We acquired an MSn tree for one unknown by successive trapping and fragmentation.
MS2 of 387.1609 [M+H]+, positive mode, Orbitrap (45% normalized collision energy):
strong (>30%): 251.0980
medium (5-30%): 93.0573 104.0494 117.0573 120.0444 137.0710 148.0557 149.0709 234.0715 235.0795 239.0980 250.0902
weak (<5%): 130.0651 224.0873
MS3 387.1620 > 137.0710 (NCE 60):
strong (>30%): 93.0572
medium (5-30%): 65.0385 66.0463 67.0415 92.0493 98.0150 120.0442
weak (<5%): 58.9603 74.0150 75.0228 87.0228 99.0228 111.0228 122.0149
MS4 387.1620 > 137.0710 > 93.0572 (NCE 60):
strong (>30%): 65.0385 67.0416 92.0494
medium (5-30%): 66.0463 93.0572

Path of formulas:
C23H20FN4O+ -(C16H11FN2)-> C7H9N2O+ -(CH2NO)-> C6H7N+
1. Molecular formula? C23H19FN4O
2. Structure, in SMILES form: O=C(Cc1cccnc1)NCc1cn(-c2ccccc2)nc1-c1ccc(F)cc1
